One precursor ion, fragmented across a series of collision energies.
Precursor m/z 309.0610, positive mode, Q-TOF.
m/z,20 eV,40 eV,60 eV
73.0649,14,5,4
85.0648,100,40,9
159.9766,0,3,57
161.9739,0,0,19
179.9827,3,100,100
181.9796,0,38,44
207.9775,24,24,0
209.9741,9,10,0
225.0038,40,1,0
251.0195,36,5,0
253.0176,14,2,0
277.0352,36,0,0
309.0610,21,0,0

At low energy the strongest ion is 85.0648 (C5H9O+), but at high energy 179.9827 (C6H2ClF3N+) outgrows it.
- Adduct: [M+H]+
- Label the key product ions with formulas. 277.0352 C11H9ClF3N2O+; 251.0195 C9H7ClF3N2O+; 225.0038 C7H5ClF3N2O+; 207.9775 C7H2ClF3NO+; 179.9827 C6H2ClF3N+; 85.0648 C5H9O+; 73.0649 C4H9O+
- State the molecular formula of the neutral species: C12H12ClF3N2O2
- Please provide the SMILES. COC1(C)CC1NC(=O)c1ncc(C(F)(F)F)cc1Cl
